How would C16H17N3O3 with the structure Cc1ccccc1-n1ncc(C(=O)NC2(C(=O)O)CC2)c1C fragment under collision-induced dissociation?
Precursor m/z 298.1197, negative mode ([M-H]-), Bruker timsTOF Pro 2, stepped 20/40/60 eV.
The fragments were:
Minor | 147.0560
Intermediate | 106.0659, 126.0191, 130.0658
Dominant | 171.0925, 254.1297, 298.1194
CCS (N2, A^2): 252.8
